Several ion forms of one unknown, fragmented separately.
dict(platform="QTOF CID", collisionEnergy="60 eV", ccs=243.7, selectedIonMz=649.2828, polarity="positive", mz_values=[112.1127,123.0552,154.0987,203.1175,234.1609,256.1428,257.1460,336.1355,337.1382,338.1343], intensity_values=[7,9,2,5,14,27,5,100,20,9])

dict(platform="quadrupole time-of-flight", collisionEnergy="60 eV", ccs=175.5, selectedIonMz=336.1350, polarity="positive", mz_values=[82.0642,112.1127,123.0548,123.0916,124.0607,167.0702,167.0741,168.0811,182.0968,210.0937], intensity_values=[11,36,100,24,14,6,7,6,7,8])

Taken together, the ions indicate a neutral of 313.1468 from 649.2828 as [2M+Na]+; 313.1458 from 336.1350 as [M+Na]+.
{"formula": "C14H23N3O3S", "fragments": "from the [2M+Na]+ precursor, 336.1355 C14H23N3NaO3S+, 256.1428 C13H19N3NaO+, 234.1609 C13H20N3O+, 123.0552 C6H7N2O+, 112.1127 C7H14N+", "smiles": "CCc1cc(C(=O)N(C)C2CCCCC2S(C)(=O)=O)[nH]n1", "name": "3-ethyl-N-(2-methanesulfonylcyclohexyl)-N-methyl-1H-pyrazole-5-carboxamide"}
